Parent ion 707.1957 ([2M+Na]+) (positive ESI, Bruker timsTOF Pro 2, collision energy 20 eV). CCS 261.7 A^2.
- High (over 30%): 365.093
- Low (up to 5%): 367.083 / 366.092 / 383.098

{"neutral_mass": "342.1038", "formula": "C18H18N2O3S", "fragments": "365.093 C18H18N2NaO3S+"}
